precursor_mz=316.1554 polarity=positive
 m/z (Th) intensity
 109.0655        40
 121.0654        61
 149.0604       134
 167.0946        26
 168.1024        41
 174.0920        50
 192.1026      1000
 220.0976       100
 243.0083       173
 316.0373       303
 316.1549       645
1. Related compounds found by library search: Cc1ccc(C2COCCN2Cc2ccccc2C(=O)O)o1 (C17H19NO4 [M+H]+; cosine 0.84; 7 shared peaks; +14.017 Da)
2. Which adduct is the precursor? [M+H]+
3. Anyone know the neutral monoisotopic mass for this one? 315.1471
4. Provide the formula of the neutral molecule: C18H21NO4
5. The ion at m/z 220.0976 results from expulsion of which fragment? C6H8O
6. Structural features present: carboxylic acid; tertiary amine; benzene ring; morpholine; furan
7. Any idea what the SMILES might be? Cc1ccc(C2COCCN2Cc2ccccc2CC(=O)O)o1
8. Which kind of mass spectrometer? Bruker timsTOF Pro 2
9. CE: 20 eV
10. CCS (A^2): 167.2
